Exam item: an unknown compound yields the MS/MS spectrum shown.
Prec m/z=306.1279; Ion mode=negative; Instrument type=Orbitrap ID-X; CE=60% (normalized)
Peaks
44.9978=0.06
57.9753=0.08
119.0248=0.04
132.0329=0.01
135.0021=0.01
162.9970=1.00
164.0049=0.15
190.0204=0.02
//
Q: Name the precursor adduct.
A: [M-H]-
Q: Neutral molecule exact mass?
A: 307.1354
Q: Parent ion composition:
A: C15H20N3O2S-
Q: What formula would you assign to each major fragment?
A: 164.0049 C7H4N2OS-, 162.9970 C7H3N2OS-
Q: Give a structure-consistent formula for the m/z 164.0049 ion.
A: C7H4N2OS-
Q: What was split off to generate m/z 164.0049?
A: C8H16NO
Q: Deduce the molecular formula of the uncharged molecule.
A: C15H21N3O2S
Q: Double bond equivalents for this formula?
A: 7
Q: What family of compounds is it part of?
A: Benzimidazoles
Q: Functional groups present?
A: tertiary amine, thioether, benzene ring, morpholine, imidazole
Q: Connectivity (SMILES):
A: CCOc1ccc2nc(SCCN3CCOCC3)[nH]c2c1
Q: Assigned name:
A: Fabomotizole
